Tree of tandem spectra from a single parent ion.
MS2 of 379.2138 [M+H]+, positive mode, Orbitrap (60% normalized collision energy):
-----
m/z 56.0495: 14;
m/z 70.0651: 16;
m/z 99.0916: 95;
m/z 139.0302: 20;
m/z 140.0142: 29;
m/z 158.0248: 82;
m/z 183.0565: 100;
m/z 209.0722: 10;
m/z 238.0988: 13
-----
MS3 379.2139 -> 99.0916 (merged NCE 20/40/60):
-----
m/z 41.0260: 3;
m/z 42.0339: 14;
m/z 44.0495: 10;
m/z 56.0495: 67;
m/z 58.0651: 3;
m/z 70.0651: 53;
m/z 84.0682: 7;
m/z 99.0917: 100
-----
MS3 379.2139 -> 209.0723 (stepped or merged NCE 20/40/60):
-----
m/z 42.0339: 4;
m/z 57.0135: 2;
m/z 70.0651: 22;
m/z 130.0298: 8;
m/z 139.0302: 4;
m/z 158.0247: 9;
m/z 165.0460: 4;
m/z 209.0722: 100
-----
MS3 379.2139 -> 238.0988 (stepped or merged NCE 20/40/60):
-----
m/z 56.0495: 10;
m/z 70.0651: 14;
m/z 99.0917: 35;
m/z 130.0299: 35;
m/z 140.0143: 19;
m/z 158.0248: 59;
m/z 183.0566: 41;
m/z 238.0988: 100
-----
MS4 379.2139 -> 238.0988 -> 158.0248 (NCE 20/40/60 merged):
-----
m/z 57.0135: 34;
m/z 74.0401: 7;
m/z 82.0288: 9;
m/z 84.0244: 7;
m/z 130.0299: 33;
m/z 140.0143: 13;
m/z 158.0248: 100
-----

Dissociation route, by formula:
C19H28FN4O3+ -(C14H17FN2O3)-> C5H11N2+
C19H28FN4O3+ -(C9H18N2O)-> C10H10FN2O2+
C19H28FN4O3+ -(C8H15NO)-> C11H13FN3O2+ -(C2H9FN2)-> C9H4NO2+
formula: C19H27FN4O3
smiles: CC1CCC(NC(=O)CN2CCN(C(=O)c3cc(F)c[nH]c3=O)CC2)CC1
